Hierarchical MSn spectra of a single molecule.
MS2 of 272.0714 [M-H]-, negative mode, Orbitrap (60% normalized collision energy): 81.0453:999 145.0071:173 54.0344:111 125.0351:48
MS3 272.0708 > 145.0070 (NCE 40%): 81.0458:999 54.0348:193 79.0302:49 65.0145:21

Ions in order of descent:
C10H14N3O4S- -(C6H9NO2)-> C4H5N2O2S-
formula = C10H15N3O4S
smiles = Cn1cc(S(=O)(=O)N(CC(=O)O)CC2CC2)cn1
